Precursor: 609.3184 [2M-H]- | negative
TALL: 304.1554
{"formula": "C17H23NO4", "instrument": "Bruker timsTOF Pro 2", "collision_energy": "20 eV", "ccs": "246.8"}
